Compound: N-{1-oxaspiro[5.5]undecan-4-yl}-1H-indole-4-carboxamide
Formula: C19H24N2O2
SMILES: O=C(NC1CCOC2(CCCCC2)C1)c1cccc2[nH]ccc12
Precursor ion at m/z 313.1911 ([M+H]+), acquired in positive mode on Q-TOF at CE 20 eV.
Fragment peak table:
+++, 30-100% at m/z 144.045 161.072 313.192.
++, 5-30% at m/z 135.117 153.128 187.087 199.087 217.098.
+, 0-5% at m/z 107.086 118.065 200.069.
CCS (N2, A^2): 175.9
